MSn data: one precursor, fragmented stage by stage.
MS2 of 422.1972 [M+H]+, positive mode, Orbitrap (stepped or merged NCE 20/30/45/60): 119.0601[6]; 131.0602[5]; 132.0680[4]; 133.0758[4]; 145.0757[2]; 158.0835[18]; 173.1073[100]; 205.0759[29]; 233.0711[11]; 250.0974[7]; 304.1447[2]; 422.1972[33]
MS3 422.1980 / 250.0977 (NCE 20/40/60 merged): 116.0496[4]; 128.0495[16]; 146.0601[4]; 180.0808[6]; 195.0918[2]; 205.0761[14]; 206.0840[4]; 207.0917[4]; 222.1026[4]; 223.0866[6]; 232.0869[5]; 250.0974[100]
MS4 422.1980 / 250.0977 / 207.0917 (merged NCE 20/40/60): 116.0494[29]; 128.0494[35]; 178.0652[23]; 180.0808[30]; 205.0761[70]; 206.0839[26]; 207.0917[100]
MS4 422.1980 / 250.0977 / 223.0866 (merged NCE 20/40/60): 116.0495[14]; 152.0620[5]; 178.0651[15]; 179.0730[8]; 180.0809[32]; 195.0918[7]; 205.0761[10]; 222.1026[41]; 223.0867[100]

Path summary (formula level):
C26H24N5O+, minus C11H12N2 gives C15H12N3O+, minus CHNO gives C14H11N2+
C26H24N5O+, minus C11H12N2 gives C15H12N3O+, minus CHN gives C14H11N2O+
1. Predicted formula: C26H23N5O
2. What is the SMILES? CC(C)C(NC(=O)c1cc(-c2cccnc2)nc2ccccc12)c1nc2ccccc2[nH]1
